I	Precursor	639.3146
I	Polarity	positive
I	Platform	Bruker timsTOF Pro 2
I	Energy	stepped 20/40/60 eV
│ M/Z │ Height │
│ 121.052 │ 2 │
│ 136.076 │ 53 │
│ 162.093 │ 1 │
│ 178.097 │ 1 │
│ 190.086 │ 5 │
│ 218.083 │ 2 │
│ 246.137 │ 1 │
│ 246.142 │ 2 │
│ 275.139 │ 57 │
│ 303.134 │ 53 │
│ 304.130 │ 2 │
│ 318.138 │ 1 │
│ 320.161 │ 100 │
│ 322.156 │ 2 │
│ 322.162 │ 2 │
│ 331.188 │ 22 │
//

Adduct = [2M+H]+
Neutral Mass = 319.1532
Formula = C16H21N3O4
Groups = amide, lactam, methoxy, benzene ring
Smiles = COc1ccccc1N1CC(C(=O)NC(C)(C)C(N)=O)CC1=O
